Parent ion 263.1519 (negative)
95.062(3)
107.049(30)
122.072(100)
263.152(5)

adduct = [M-H]-
neutral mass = 264.1586
formula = C13H20N4O2
fragments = 122.072 C6H8N3-, 107.049 C7H7O-
smiles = CCc1ncc(NC(=O)NC2CCOC2(C)C)cn1
instrument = Bruker timsTOF Pro 2
collision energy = 20/40/60 eV combined
ccs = 169.6
